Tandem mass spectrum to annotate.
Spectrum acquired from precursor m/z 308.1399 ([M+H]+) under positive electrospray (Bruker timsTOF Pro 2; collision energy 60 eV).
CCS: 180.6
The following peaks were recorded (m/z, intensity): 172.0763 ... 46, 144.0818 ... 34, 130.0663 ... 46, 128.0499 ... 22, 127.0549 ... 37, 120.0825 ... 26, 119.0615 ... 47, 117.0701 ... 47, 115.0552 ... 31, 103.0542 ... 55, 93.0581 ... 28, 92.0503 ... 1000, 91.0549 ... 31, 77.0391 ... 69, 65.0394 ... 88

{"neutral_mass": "307.1321", "precursor_ion": "C18H18N3O2+", "fragments": "103.0542 C8H7+; 92.0503 C6H6N+; 77.0391 C6H5+", "diagnostic_ions": "91.0549 = benzyl/tropylium; 77.0391 = phenyl", "formula": "C18H17N3O2", "rdbe": "12", "groups": "amide, benzene ring, pyridine, pyrimidine", "smiles": "CCc1ccccc1NC(=O)c1cnc2ccc(C)cn2c1=O"}
